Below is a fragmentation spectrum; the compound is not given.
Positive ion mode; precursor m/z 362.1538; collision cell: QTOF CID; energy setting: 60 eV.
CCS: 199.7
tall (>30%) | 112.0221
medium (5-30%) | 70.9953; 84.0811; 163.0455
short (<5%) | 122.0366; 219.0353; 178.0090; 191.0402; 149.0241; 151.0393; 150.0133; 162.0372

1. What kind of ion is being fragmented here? [M+H]+
2. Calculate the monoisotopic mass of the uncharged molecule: 361.1460
3. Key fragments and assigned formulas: 219.0353 C11H9NO2S+; 191.0402 C10H9NOS+; 112.0221 C5H6NS+; 84.0811 C5H10N+
4. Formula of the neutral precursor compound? C18H23N3O3S
5. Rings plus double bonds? 9
6. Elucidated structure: c1sc(C)nc1COc1ccc(C(=O)N2CCCC2CN)cc1OC
7. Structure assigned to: 1-(1-{3-methoxy-4-[(2-methyl-1,3-thiazol-4-yl)methoxy]benzoyl}pyrrolidin-2-yl)methanamine
